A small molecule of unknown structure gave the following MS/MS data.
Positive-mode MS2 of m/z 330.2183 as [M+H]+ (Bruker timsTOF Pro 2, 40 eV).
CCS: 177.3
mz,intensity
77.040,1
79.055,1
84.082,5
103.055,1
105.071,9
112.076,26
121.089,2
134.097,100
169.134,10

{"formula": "C19H27N3O2", "groups": "amide, aniline nitrogen, benzene ring, piperidine", "smiles": "Cc1cccc(C)c1NCC(=O)N1CCC(C(=O)NC2CC2)CC1", "name": "N-cyclopropyl-1-{2-[(2,6-dimethylphenyl)amino]acetyl}piperidine-4-carboxamide"}
